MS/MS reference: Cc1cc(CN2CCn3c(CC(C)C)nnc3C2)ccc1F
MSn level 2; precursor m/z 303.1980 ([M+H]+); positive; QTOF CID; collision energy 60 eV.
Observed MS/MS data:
77.039, 0.28 [C6H5+]
97.045, 0.08 [C6H6F+]
101.039, 0.02 [C8H5+]
102.046, 0.03
103.054, 0.25 [C8H7+]
109.064, 0.04 [C5H7N3+]
110.071, 0.05 [C5H8N3+]
111.079, 0.03 [C5H9N3+]
121.045, 0.03 [C8H6F+]
122.072, 0.02 [C6H8N3+]
123.061, 1.00 [C8H8F+]
136.087, 0.03 [C7H10N3+]
152.119, 0.08 [C8H14N3+]
179.130, 0.05 [C9H15N4+]
CCS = 178.0
